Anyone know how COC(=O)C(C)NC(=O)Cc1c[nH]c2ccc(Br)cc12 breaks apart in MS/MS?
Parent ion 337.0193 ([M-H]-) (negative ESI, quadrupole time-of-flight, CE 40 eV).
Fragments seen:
INTENSE:
193.9614 / 78.9194
MODERATE:
207.9760
FAINT:
304.9936 / 205.9606 / 337.0198 / 233.9552 / 276.9988
Collision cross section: 165.3
